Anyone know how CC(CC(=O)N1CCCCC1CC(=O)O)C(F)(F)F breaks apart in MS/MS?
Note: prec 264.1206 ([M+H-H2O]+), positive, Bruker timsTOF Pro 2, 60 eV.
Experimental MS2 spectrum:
(91.0357 27%) "C4H5F2+"
(84.0811 100%) "C5H10N+"
(71.0300 7%) "C4H4F+"
CCS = 148.7
